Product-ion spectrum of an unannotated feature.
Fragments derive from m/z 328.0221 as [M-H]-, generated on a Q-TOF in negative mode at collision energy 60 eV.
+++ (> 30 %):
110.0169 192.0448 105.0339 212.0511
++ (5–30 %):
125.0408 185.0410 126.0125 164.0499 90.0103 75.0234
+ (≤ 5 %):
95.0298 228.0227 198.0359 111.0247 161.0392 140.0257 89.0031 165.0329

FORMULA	C14H13ClFNO3S
SMILES	COc1ccc(S(=O)(=O)Nc2ccc(Cl)cc2C)c(F)c1
